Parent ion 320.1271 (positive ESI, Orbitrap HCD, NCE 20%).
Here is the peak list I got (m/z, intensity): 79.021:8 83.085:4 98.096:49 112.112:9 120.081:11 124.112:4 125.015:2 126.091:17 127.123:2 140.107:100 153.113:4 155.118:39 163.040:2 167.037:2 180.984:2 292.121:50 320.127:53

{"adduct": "[M+H]+", "formula": "C15H18ClN5O", "name": "1-{[5-(4-chlorophenyl)-1H-tetraazol-1-yl]acetyl}-4-methylpiperidine", "smiles": "CC1CCN(C(=O)Cn2nnnc2-c2ccc(Cl)cc2)CC1"}
